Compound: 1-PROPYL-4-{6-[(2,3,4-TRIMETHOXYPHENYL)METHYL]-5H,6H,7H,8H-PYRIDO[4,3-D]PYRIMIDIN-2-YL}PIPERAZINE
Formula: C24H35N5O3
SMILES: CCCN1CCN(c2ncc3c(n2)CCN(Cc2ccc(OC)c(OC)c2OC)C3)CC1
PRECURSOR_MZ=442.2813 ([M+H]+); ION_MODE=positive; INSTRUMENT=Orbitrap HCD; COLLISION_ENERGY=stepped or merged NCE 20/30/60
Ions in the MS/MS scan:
+++ (30-100%): [166.0623 / 181.0859 / 233.1762]
++ (5-30%): [136.0516 / 148.0866 / 442.2815]
+ (0-5%): [91.0539 / 112.1118 / 151.0388 / 165.0545 / 260.1870]
